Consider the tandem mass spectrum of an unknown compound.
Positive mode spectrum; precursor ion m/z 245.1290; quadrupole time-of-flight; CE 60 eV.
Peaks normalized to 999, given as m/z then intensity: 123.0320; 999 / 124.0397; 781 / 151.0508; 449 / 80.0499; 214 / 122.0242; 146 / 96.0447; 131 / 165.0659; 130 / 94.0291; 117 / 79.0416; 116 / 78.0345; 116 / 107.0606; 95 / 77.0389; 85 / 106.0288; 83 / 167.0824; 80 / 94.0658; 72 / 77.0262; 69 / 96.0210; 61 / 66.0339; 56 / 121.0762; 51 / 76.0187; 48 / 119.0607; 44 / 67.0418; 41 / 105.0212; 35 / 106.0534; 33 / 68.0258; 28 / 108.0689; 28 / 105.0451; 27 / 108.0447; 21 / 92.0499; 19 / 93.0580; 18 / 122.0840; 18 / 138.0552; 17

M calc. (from [M+H]+): 245.1290 - 1.0073 = 244.1217 Da
10 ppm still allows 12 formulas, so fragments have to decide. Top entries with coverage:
C6H18ClFN6O +1.1 ppm, 45%
C14H16N2O2 +2.2 ppm, 99%
C11H17FN2O3 -2.4 ppm, 77%
Fragment-based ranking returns C14H16N2O2; error = +2.2 ppm, RDBE = 8.
Candidate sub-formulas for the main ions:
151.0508 C7H7N2O2+, loss of C7H10
124.0397 C6H6NO2+, loss of C8H11N
123.0320 C6H5NO2+, loss of C8H12N
122.0242 C6H4NO2+, loss of C8H13N
80.0499 C5H6N+, loss of C9H11NO2
Fragment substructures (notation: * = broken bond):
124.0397 *OC(=O)c1ccnc(*)c1
123.0320 *OC(=O)c1ccnc(*)c1
122.0242 *OC(=O)c1ccnc(*)c1
80.0499 *c1ccnc(*)c1
Result: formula C14H16N2O2, SMILES n1ccc(C(=O)OC(C#C)C2CC2)cc1N(C)C
